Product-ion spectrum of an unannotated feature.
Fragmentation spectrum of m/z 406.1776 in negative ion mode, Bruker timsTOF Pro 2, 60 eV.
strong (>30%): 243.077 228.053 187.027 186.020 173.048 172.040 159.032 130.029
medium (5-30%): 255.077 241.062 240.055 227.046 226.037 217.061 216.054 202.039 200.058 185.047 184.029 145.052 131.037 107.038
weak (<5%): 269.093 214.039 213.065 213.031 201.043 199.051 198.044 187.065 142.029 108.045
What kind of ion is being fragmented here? [M-H]-
Based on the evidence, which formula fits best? C23H25N3O4
Molecular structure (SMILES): CCOc1ccccc1N1CCN(C(=O)c2cnc3cc(OC)ccc3c2O)CC1
